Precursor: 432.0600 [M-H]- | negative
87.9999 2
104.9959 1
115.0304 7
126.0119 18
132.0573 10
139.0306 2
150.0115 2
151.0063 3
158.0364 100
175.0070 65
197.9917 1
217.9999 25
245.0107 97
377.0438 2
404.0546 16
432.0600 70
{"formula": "C18H11ClF3N7O", "precursor_ion": "C18H10ClF3N7O-", "fragments": "245.0107 C10H5ClF3N2-, 175.0070 C9H4ClN2-", "name": "1-(4-chlorophenyl)-N-[3-(1H-1,2,3,4-tetrazol-1-yl)phenyl]-5-(trifluoromethyl)-1H-pyrazole-4-carboxamide", "smiles": "O=C(Nc1cccc(-n2cnnn2)c1)c1cnn(-c2ccc(Cl)cc2)c1C(F)(F)F", "instrument": "Bruker timsTOF Pro 2", "collision_energy": "stepped 20/40/60 eV", "ccs": "199.4"}
